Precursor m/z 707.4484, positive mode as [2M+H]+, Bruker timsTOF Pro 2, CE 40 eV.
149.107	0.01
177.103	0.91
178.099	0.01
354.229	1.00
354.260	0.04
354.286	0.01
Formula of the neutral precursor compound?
C20H27N5O
Note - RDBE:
10
Compound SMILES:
CCCn1ncc(C(=O)N2CCN(c3cc(C)ccn3)CC2)c1C1CC1
